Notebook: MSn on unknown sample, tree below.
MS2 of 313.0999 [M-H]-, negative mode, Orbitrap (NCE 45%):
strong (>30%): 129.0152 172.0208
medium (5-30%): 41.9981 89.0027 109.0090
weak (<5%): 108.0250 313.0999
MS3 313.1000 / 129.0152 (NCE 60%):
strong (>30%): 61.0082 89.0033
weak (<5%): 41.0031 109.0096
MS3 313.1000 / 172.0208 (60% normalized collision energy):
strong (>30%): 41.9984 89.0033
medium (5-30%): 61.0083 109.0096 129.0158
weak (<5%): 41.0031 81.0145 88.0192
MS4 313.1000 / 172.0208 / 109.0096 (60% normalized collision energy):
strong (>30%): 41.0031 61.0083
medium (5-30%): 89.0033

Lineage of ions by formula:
C14H15F2N2O4-, minus C4H12FNO3 gives C10H3FNO-, minus C4HN gives C6H2FO-
{"formula": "C14H16F2N2O4", "smiles": "O=C(NCCC(=O)N1CCOCC1)c1c(F)ccc(O)c1F"}
